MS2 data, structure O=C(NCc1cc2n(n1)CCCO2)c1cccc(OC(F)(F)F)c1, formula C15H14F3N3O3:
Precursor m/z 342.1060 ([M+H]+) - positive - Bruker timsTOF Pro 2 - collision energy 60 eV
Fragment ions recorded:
mz,intensity
67.018,4
71.060,5
75.023,2
80.013,3
95.030,13
97.040,5
109.040,3
137.072,100
161.022,4
189.019,4
